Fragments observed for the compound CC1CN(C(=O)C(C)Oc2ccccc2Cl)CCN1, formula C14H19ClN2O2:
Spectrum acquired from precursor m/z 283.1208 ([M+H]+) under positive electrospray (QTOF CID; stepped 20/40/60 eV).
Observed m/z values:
mz: [70.065, 75.023, 85.076, 91.054, 98.060, 99.068, 99.092, 101.108, 111.000, 120.057, 127.124, 155.027, 156.126, 226.063, 283.121]
intensity: [12, 12, 37, 49, 13, 13, 46, 31, 28, 17, 58, 60, 26, 19, 100]
CCS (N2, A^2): 161.3
